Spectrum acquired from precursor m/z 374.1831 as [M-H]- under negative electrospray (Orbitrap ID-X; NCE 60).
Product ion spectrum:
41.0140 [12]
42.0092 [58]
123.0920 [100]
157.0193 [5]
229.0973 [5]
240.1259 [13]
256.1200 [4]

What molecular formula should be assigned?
C18H25N5O4
Output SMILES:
C1CCCCC1n1nnnc1CNC(=O)c1cc(OC)c(OC)c(OC)c1
